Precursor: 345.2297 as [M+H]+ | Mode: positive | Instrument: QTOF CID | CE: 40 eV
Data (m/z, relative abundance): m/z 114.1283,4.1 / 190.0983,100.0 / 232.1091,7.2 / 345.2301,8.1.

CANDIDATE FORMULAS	C17H33N2O3P (-1.3 ppm), C19H28N4O2 (+3.5 ppm), C9H26F2N10O2 (+4.6 ppm), C16H32N4O2S (-6.3 ppm), C12H25FN10O (+8.0 ppm); 21 CHNOPSFCl formulas within 10 ppm
FORMULA	C19H28N4O2
PRECURSOR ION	C19H29N4O2+
SMILES	Cc1nc2c(c(C)c1CCC(=O)N1CCCCC(C)C1)c(=O)[nH]n2C
